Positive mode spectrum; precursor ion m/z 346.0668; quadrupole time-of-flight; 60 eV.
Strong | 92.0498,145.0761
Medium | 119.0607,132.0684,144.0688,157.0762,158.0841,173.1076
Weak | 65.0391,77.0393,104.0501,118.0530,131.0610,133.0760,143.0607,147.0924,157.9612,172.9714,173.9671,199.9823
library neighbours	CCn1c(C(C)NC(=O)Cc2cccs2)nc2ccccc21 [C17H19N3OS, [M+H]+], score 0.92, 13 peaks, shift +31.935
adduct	[M+H]+
neutral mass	345.0589
formula	C15H16BrN5
fragments	173.1076 C11H13N2+; 158.0841 C10H10N2+; 157.0762 C10H9N2+; 145.0761 C9H9N2+; 144.0688 C9H8N2+; 132.0684 C8H8N2+; 131.0610 C8H7N2+; 119.0607 C7H7N2+
groups	benzene ring; imidazole; pyrimidine; aryl bromide
smiles	CCn1c(C(C)Nc2ncc(Br)cn2)nc2ccccc21
name	5-bromo-N-[1-(1-ethyl-1H-1,3-benzodiazol-2-yl)ethyl]pyrimidin-2-amine
